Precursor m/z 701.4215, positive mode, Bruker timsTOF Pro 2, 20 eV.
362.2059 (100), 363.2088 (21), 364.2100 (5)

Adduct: [2M+Na]+
Formula: C17H29N3O4
Fragments: 362.2059 C17H29N3NaO4+
